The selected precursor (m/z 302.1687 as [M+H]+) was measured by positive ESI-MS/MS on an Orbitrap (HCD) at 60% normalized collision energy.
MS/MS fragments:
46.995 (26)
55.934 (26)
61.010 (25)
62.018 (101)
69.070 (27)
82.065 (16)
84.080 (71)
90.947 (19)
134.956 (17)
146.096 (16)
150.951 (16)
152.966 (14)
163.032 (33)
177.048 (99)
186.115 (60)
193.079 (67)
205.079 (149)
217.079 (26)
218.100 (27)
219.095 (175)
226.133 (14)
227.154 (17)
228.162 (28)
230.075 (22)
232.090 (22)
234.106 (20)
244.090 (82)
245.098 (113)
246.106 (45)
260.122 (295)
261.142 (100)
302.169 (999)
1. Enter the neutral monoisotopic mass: 301.1613
2. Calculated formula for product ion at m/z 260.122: C14H18N3S+
3. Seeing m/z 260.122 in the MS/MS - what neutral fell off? C3H6
4. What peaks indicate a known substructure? 84.080 = tetrahydropyridinium (piperidine type)
5. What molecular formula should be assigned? C17H23N3S
6. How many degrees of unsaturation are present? 8
7. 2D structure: Cc1nc(N2CCCCC2)c2c3c(sc2n1)CC(C)CC3
8. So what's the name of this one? 2,7-dimethyl-4-(1-piperidinyl)-5,6,7,8-tetrahydro[1]benzothieno[2,3-d]pyrimidine
